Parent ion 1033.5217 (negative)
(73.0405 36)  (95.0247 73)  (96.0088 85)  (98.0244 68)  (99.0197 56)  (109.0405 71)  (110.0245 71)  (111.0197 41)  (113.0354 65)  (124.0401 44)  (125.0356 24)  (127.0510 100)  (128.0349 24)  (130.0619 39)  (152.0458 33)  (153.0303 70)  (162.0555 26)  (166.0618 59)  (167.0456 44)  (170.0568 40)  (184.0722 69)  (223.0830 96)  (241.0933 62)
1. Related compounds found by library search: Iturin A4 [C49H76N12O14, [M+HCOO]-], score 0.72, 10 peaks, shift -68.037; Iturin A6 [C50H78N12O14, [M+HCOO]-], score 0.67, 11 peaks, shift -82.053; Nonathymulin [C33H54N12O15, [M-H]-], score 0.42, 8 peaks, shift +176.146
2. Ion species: [M-H]-
3. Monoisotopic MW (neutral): 1034.5284
4. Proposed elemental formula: C47H74N10O16
5. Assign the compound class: Hybrid peptides
6. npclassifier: Amino acids and Peptides > Oligopeptides
7. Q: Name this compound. Bacillomycin Lc 2
8. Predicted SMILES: CC(C)CCCCCCCCCC1CC(=O)NC(CC(N)=O)C(=O)NC(Cc2ccc(O)cc2)C(=O)NC(CC(N)=O)C(=O)NC(CO)C(=O)NC(CCC(=O)O)C(=O)NC(CO)C(=O)NC(C(C)O)C(=O)N1
9. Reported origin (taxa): Bacillus subtilis
10. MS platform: Orbitrap ID-X
11. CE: NCE 60
